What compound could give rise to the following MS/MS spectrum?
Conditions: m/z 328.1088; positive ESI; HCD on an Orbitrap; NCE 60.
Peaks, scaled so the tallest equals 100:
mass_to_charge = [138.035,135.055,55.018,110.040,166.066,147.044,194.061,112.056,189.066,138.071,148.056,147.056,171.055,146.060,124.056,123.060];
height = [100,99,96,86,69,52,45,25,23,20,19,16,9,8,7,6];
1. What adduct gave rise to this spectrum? [M+H]+
2. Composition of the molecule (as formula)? C17H14FN3O3
3. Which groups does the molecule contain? amide, benzene ring, aryl fluoride
4. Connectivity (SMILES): O=C(CCC(=O)Nc1noc2ccccc12)Nc1ccc(F)cc1
